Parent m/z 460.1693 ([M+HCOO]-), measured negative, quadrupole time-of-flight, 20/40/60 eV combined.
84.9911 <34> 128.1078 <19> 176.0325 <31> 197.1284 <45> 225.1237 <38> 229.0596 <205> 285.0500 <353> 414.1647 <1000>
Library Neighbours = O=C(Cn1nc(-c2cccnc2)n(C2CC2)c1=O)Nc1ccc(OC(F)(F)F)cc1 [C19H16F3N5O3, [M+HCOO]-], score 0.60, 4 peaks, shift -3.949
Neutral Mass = 415.1719
Formula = C19H24F3N3O4
Precursor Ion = C20H25F3N3O6-
Fragments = 414.1647 C19H23F3N3O4-, 285.0500 C12H8F3N2O3-, 229.0596 C10H8F3N2O-, 225.1237 C11H17N2O3-, 197.1284 C10H17N2O2-, 84.9911 CF3O-
Rdbe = 8
Smiles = CCC1CN(C(=O)NC2CCN(c3cccc(OC(F)(F)F)c3)C2=O)CC(C)O1
